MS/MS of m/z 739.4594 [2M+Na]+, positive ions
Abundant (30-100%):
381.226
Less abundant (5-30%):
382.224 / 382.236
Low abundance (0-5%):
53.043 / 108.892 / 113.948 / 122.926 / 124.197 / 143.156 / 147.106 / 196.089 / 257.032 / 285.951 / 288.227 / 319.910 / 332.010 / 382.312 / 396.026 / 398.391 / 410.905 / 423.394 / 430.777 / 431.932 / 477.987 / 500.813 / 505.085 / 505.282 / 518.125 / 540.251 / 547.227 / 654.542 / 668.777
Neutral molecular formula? C20H30N4O2. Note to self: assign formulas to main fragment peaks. 381.226 C20H30N4NaO2+. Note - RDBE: 8. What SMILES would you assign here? CC1(CC(=O)NC2CCN(C(=O)c3c[nH]c(C4CC4)n3)CC2(C)C)CC1. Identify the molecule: N-[1-(2-cyclopropyl-1H-imidazole-4-carbonyl)-3,3-dimethylpiperidin-4-yl]-2-(1-methylcyclopropyl)acetamide. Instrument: Bruker timsTOF Pro 2. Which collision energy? stepped 20/40/60 eV. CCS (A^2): 287.9.
